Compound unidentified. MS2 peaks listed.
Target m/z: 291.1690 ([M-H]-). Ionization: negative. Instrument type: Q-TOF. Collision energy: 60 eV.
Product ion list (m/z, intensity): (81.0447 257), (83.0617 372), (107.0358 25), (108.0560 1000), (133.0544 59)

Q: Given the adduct [M-H]-, what is the neutral mass? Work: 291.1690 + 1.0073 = 292.1763 Da.
10 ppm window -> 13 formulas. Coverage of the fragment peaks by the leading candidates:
C12H20N8O +0.9 ppm, 100%
C12H28N4S2 +2.5 ppm, 40%
C9H21FN8O2 -3.0 ppm, 99%
C10H25N6O2P -4.7 ppm, 99%
C16H24N2O3 -8.3 ppm, 100%
Both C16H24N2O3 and C12H20N8O rationalize the MS/MS pattern to the same extent, and the correct formula is C12H20N8O (+0.9 ppm, RDBE 7).
Explained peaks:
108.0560 C5H6N3-, loss of C7H13N5O
81.0447 C4H5N2-, loss of C8H14N6O
In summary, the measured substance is n1nnc(CN2CCOC(c3nc(C)n[nH]3)C2)n1CCC, of composition C12H20N8O.
